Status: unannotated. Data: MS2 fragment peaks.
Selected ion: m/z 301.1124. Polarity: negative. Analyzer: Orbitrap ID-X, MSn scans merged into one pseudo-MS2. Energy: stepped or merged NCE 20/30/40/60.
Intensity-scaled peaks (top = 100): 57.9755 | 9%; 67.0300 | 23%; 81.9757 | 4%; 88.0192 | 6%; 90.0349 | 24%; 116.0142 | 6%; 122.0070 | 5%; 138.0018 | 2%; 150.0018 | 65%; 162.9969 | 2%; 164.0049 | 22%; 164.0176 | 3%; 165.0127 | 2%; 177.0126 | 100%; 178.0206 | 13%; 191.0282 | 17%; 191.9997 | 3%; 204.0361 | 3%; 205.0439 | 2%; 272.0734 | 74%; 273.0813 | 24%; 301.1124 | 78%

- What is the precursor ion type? [M-H]-
- Write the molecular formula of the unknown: C15H18N4OS
- In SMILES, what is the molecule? CCOc1cccc2sc(NCCCn3ccnc3)nc12
